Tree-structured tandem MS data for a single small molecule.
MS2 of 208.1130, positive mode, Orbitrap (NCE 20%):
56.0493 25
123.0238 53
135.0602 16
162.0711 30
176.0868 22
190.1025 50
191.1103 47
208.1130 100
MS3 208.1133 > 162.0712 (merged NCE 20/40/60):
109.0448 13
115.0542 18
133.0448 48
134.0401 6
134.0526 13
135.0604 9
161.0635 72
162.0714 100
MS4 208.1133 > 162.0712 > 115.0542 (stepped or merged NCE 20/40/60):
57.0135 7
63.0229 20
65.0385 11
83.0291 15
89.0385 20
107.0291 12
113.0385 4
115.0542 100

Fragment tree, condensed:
C12H15FNO+ -(C2H6O)-> C10H9FN+ -(CH2FN)-> C9H7+
Question: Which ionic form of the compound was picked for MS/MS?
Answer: [M+H]+
Question: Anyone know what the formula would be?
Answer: C12H14FNO
Question: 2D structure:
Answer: CCC(=NO)C(C)=Cc1ccc(F)cc1
